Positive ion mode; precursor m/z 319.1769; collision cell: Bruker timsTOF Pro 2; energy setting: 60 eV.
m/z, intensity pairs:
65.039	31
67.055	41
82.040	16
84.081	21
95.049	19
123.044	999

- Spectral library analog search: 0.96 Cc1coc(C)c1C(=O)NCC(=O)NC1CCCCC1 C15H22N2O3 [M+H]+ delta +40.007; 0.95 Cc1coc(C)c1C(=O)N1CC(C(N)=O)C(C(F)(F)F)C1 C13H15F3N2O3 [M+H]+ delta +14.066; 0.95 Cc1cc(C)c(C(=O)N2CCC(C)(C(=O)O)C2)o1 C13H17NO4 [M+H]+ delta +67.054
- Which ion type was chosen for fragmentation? [M+H]+
- Formulas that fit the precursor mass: C8H24ClFN8O2 (+0.5 ppm), C16H22N4O3 (+1.4 ppm), C12H26F3N2O2P (+3.8 ppm); 24 CHNOPSFCl formulas within 10 ppm
- Which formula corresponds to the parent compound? C16H22N4O3
- Interpreted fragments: 123.044 C7H7O2+, 67.055 C5H7+, 65.039 C5H5+
- Proposed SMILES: COCc1n[nH]c(C2CCCCN2C(=O)c2c(C)coc2C)n1
